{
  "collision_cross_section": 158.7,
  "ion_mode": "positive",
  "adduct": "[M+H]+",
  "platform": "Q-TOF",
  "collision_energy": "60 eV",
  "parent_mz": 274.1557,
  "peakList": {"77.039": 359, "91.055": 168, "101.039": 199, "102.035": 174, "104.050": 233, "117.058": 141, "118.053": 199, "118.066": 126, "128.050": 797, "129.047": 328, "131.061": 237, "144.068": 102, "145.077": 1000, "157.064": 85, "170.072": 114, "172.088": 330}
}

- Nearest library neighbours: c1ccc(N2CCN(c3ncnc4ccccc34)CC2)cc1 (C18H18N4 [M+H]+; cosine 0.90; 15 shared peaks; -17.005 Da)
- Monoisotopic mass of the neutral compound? 273.1477
- Possible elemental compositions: C8H19N9S (0.0 ppm), C15H19N3O2 (+2.6 ppm), C14H24ClNO2 (-4.1 ppm), C10H20ClN7 (+5.7 ppm), C9H21F2N3O4 (-5.8 ppm); 13 CHNOPSFCl formulas within 10 ppm
- Anyone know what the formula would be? C15H19N3O2
- Annotate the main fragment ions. 172.088 C10H10N3+; 170.072 C10H8N3+; 131.061 C8H7N2+; 129.047 C8H5N2+; 77.039 C6H5+
- Are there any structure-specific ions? 77.039 = phenyl
- Annotation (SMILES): C1OCCN(c2ncnc3ccccc23)C1CCOC
